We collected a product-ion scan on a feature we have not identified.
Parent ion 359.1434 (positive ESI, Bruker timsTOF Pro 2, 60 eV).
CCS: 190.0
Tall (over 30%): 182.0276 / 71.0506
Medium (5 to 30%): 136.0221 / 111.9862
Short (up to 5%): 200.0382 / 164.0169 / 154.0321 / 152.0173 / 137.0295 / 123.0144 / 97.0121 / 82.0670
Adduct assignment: [M+H]+. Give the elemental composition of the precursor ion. C19H23N2O3S+. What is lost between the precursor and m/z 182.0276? C11H15NO. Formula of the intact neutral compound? C19H22N2O3S. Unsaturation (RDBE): 10. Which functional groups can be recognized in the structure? amide; benzene ring; piperidine; thiazole. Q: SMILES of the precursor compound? c1cccc(OC2CCN(C(=O)c3csc(C4CCCO4)n3)CC2)c1. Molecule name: 1-[2-(oxolan-2-yl)-1,3-thiazole-4-carbonyl]-4-phenoxypiperidine.
